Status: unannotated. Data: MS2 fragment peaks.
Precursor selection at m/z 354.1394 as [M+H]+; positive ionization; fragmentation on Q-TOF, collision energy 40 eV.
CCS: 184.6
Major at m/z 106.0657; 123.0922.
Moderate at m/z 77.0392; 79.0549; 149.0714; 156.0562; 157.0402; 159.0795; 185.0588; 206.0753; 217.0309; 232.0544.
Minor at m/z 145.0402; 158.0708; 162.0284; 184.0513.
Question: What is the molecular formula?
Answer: C18H19N5OS
Question: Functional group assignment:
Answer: urea, thioether, benzene ring, pyridine, pyrazole
Question: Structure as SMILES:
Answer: CSc1cnn(-c2ccccc2)c1NC(=O)NCc1cccc(C)n1
